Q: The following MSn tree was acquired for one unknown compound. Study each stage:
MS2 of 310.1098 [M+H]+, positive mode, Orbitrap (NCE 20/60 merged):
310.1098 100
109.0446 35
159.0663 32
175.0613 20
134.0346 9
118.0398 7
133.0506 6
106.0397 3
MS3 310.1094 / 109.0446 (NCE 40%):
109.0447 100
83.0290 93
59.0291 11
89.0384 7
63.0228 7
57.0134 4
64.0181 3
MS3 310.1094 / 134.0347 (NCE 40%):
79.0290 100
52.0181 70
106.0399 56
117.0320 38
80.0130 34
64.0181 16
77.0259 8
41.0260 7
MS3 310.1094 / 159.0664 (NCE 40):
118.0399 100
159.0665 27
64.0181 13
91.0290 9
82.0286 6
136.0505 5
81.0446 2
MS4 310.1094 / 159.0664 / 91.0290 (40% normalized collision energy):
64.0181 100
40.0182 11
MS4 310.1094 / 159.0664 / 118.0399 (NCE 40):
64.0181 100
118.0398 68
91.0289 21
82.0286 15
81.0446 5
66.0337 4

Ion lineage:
C16H13FN5O+, minus C9H7N5O gives C7H6F+
{"formula": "C16H12FN5O", "smiles": "Cc1nnc2ccc(-c3noc(Cc4ccc(F)cc4)n3)cn12", "name": "5-[(4-FLUOROPHENYL)METHYL]-3-{3-METHYL-[1,2,4]TRIAZOLO[4,3-A]PYRIDIN-6-YL}-1,2,4-OXADIAZOLE"}
